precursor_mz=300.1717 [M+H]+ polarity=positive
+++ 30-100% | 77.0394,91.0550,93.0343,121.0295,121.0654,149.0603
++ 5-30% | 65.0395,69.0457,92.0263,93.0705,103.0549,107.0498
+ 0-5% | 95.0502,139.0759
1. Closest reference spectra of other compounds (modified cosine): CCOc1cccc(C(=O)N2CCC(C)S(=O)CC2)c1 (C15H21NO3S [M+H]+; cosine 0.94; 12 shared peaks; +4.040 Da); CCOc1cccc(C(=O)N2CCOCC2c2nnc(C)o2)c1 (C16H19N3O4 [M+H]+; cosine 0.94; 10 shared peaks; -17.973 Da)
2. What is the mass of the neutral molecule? 299.1634
3. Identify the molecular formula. C17H21N3O2
4. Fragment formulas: 121.0654 C8H9O+, 91.0550 C7H7+, 77.0394 C6H5+
5. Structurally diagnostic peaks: 77.0394 = phenyl
6. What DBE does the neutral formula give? 9
7. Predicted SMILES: CCOc1cccc(C(=O)N2CCC(n3ccnc3)CC2)c1
8. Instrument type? Bruker timsTOF Pro 2
9. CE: 60 eV
